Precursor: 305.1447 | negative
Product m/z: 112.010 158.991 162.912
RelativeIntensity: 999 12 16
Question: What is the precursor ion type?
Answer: [M-H]-
Question: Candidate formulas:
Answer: C16H28Cl2O (+0.8 ppm), C9H21F3N4O4 (+1.6 ppm), C15H22N4OS (+1.8 ppm); 25 CHNOPSFCl formulas within 10 ppm
Question: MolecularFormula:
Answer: C15H22N4OS
Question: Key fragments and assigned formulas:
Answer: 112.010 C4H4N2S-
Question: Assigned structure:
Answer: CCc1nc(NC(=O)NCC2CCC(C#N)CC2)sc1C
Question: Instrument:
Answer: Bruker timsTOF Pro 2
Question: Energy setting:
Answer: 60 eV
Question: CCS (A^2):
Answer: 194.2
